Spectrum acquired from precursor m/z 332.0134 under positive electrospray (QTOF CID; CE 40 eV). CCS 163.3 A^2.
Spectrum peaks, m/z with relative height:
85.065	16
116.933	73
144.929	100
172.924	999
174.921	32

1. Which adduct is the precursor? [M+H]+
2. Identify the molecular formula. C12H14BrNO5
3. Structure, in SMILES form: O=C(O)CN(C(=O)c1coc(Br)c1)C1CCOCC1
